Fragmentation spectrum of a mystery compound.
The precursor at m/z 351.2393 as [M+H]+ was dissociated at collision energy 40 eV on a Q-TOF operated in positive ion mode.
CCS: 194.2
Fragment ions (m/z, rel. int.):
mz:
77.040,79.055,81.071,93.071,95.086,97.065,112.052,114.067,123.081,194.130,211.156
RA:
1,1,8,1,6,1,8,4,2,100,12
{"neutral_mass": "350.2318", "fragments": "211.156 C10H19N4O+; 194.130 C10H16N3O+; 81.071 C6H9+", "formula": "C18H30N4O3", "rdbe": "6", "groups": "amide", "smiles": "Cn1c(CC2CCCCC2NC(=O)CCC2CCOCC2)n[nH]c1=O"}
